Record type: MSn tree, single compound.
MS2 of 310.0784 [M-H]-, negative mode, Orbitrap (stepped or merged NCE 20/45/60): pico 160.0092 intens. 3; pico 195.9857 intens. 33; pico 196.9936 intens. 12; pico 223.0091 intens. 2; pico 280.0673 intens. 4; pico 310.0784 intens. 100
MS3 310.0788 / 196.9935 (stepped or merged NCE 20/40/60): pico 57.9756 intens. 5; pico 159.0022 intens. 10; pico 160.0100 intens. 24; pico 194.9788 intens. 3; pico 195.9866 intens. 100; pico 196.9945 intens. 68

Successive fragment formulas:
C14H17ClN3OS-, minus C6H11NO gives C8H6ClN2S-
1. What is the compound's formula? C14H18ClN3OS
2. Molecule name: 6-chloro-4-methyl-N-(2-morpholinoethyl)benzo[d]thiazol-2-amine
3. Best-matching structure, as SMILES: Cc1cc(Cl)cc2sc(NCCN3CCOCC3)nc12
